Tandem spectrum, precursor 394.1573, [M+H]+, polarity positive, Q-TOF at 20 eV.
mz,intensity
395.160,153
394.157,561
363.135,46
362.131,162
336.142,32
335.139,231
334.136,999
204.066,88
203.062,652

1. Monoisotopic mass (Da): 393.1489
2. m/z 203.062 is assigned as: C11H8FN2O+
3. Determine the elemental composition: C22H20FN3O3
4. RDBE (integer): 14
5. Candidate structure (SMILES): c1(C(=O)N2Cc3ccccc3CC2C(=O)OC)cc(C)n(-c2cccc(F)c2)n1
